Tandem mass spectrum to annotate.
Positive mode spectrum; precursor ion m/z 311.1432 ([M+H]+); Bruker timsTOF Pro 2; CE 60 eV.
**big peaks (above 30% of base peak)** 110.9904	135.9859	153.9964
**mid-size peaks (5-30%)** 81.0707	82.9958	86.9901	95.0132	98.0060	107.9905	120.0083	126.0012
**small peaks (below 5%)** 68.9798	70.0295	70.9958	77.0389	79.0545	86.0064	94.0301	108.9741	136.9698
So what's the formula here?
C15H22N2O3S
Putative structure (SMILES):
CCCC1(COC)CCCN1C(=O)c1cc(C(N)=O)cs1
